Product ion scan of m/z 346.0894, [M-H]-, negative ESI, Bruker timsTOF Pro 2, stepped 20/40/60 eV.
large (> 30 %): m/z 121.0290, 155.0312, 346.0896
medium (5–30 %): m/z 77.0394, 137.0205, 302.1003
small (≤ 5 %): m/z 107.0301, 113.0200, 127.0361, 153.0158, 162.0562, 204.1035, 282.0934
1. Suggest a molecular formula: C18H15F2NO4
2. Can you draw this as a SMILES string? C1CN(C(=O)c2cccc(C(=O)O)c2)CC(c2ccc(F)c(F)c2)O1
